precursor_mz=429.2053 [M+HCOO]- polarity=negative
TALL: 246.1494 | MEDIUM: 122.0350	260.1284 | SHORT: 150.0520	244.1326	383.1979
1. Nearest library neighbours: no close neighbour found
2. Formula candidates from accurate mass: C22H28N2O4 (+5.7 ppm), C17H29ClN6O2 (+7.9 ppm), C17H37ClN2OS2 (+9.1 ppm); 63 CHNOPSFCl formulas within 10 ppm
3. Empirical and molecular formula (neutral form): C22H28N2O4
4. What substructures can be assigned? amide; methoxy; benzene ring; pyridine
5. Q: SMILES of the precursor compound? COc1ccc(C(=O)NCC2(OC)CCCCC2)cc1OCc1ccncc1
6. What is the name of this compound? 4-methoxy-N-[(1-methoxycyclohexyl)methyl]-3-[(pyridin-4-yl)methoxy]benzamide
7. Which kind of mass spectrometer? Bruker timsTOF Pro 2
8. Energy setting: 40 eV
9. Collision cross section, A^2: 208.6
